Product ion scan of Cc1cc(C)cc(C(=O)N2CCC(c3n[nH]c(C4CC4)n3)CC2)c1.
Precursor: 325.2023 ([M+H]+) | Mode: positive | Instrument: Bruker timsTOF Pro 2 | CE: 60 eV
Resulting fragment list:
30-100% at m/z 79.055	105.070 [C8H9+].
5-30% at m/z 77.039 [C6H5+]	103.055 [C8H7+]	133.066 [C9H9O+].
CCS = 183.0
